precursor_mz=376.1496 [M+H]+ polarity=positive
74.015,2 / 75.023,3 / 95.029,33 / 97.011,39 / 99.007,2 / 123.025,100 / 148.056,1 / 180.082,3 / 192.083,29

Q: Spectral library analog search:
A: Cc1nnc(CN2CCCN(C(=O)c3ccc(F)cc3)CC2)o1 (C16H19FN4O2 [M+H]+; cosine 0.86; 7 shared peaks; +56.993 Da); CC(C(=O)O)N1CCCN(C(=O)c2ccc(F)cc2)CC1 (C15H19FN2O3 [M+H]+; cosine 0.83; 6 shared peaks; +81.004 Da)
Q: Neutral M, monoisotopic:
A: 375.1417
Q: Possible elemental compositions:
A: C19H22FN3O2S (+1.7 ppm), C16H24Cl2FN5 (+8.1 ppm), C24H22ClNO (+8.9 ppm); 98 CHNOPSFCl formulas within 10 ppm
Q: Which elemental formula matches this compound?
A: C19H22FN3O2S
Q: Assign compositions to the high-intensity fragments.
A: 192.083 C11H11FNO+, 123.025 C7H4FO+, 97.011 C5H5S+, 95.029 C6H4F+, 75.023 C6H3+
Q: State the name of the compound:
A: 2-[4-(4-fluorobenzoyl)-1,4-diazepan-1-yl]-N-[(thiophen-2-yl)methyl]acetamide
Q: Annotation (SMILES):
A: c1ccc(CNC(=O)CN2CCCN(C(=O)c3ccc(F)cc3)CC2)s1
Q: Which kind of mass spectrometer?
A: Bruker timsTOF Pro 2
Q: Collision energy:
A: 60 eV
Q: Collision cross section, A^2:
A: 192.8
